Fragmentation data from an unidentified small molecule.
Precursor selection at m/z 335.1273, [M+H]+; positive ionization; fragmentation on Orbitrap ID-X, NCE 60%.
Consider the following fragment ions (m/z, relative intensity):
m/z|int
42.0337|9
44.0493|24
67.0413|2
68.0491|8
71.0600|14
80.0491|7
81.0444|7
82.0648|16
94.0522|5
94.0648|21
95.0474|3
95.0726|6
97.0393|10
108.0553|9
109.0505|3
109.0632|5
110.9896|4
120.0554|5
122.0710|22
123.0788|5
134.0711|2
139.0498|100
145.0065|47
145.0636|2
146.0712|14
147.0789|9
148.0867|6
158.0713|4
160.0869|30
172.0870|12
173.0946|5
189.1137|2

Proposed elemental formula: C14H18N6O2S
What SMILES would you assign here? Cn1cc(S(=O)(=O)N2CC3CN(c4cnccn4)CC3C2)cn1
